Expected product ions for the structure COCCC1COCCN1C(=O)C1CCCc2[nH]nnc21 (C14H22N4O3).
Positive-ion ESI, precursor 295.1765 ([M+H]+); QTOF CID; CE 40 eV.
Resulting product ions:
BIG PEAKS, > 30 % at m/z 86.060 [C4H8NO+]	94.066 [C6H8N+]	114.055 [C5H8NO2+].
MID-SIZE PEAKS, 5–30 % at m/z 114.092 [C6H12NO+]	146.118 [C7H16NO2+]	150.067 [C7H8N3O+]	263.150 [C13H19N4O2+].
CCS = 166.2
